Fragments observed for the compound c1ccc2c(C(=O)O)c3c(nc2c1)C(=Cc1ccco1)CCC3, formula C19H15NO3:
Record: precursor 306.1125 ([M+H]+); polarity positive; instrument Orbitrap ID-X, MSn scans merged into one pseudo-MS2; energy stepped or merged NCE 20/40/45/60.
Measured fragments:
mass=81.0333;height=5
mass=194.0965;height=3 "C14H12N+"
mass=204.0808;height=3 "C15H10N+"
mass=216.0808;height=3 "C16H10N+"
mass=217.0887;height=4 "C16H11N+"
mass=230.0965;height=7 "C17H12N+"
mass=232.1122;height=9 "C17H14N+"
mass=234.0914;height=3 "C16H12NO+"
mass=250.0864;height=4 "C16H12NO2+"
mass=262.0862;height=9 "C17H12NO2+"
mass=263.0941;height=4 "C17H13NO2+"
mass=276.1021;height=15 "C18H14NO2+"
mass=277.1099;height=3 "C18H15NO2+"
mass=278.1177;height=24 "C18H16NO2+"
mass=288.1021;height=5 "C19H14NO2+"
mass=306.1125;height=100 "C19H16NO3+"
